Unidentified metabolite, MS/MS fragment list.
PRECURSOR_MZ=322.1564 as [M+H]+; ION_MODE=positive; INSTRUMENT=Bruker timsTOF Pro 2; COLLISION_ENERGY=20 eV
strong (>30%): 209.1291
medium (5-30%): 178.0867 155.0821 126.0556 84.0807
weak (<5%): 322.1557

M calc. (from [M+H]+): 322.1564 - 1.0073 = 321.1491 Da
Of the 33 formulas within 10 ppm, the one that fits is C16H20FN3O3 (+0.8 ppm, RDBE 8).
With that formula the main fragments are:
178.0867 C10H12NO2+, loss of C6H9FN2O
84.0807 C5H10N+, loss of C11H11FN2O3; tetrahydropyridinium (piperidine type)
Parts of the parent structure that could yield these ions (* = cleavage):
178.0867 *C(=O)C1(C(=O)N2CCCC(*)C2)CC1
84.0807 *C1CCCN(*)C1
On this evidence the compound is 1-{3-[(3-fluoropyridin-2-yl)oxy]piperidine-1-carbonyl}-N-methylcyclopropane-1-carboxamide (C16H20FN3O3), SMILES CNC(=O)C1(C(=O)N2CCCC(Oc3ncccc3F)C2)CC1.
